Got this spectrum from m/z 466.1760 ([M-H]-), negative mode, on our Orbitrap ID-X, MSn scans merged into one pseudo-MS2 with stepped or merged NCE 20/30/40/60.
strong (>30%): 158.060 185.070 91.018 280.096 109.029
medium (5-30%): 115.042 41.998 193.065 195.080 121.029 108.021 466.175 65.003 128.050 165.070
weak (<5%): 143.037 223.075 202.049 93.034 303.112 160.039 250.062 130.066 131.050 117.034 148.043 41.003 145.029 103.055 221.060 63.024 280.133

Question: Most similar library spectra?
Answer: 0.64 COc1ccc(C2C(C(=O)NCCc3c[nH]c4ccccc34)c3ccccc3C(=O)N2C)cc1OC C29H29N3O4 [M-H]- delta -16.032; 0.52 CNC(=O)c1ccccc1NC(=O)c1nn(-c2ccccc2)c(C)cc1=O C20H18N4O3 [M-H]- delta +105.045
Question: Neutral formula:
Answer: C28H25N3O4
Question: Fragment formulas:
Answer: 185.070 C11H9N2O-, 158.060 C10H8NO-, 91.018 C6H3O-
Question: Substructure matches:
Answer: amide, lactam, benzene ring, indole
Question: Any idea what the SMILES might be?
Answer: c1cccc2c(CCNC(=O)C3c4ccccc4C(=O)N(C)C3c3ccc4c(c3)OCO4)c[nH]c12
